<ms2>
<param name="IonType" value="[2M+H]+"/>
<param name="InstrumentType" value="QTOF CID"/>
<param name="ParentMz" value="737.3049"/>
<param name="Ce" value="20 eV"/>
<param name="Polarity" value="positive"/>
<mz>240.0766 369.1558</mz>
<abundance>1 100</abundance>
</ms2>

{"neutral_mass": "368.1485", "formula": "C19H20N4O4", "precursor_ion": "C38H41N8O8+", "smiles": "Cc1nccc(C(=O)Nc2cccc(C(=O)N3CCCCC3C(=O)O)c2)n1"}
